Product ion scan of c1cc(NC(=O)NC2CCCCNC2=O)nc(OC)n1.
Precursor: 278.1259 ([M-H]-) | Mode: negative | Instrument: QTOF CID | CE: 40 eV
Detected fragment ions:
# Tall, 30-100%
124.0511 [C5H6N3O-]
# Medium, 5-30%
92.0254 [C4H2N3-], 109.0283 [C6H5O2-]
# Short, 0-5%
153.0647
